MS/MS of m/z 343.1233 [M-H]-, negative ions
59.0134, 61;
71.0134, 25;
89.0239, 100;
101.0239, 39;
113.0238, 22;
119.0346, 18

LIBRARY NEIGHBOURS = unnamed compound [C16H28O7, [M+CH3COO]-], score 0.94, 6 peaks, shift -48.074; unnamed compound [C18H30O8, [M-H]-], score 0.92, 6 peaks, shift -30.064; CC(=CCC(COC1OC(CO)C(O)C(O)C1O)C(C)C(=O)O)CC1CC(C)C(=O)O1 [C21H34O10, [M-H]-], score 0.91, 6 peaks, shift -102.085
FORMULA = C12H24O11
RDBE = 1
NP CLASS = Carbohydrates > Saccharides > Disaccharides
GROUPS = alcohol; glycoside
SMILES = C1(O)C(CO)OC(OC(C(O)CO)C(O)C(O)CO)C(O)C1O
REPORTED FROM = Helianthus annuus
INSTRUMENT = Orbitrap ID-X
COLLISION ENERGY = NCE 30%
